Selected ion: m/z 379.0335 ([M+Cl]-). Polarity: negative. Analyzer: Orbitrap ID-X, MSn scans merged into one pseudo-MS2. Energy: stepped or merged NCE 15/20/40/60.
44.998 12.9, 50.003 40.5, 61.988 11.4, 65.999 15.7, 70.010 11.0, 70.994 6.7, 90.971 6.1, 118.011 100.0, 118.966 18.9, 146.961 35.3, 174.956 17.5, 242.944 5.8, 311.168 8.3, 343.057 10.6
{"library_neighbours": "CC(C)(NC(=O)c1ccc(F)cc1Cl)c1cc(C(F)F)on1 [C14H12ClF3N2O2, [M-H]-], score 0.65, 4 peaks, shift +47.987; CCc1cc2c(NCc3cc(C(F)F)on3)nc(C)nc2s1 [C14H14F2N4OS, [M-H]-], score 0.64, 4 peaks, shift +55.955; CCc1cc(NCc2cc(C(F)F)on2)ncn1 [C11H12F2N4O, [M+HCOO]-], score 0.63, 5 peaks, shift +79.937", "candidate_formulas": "C14H14F2N2O4S (-0.4 ppm), C9H17F4O7P (-2.0 ppm), C10H21N2O5PS2 (+3.3 ppm), C14H17ClF4OS (+4.7 ppm); 61 CHNOPSFCl formulas within 5 ppm", "formula": "C14H14F2N2O4S", "fragments": "343.057 C14H13F2N2O4S-; 118.011 C4H2F2NO-; 70.010 C3HFN-; 65.999 C3NO-; 50.003 C3N-", "smiles": "O=S(=O)(NCc1cc(C(F)F)on1)c1ccc2c(c1)CCCO2"}
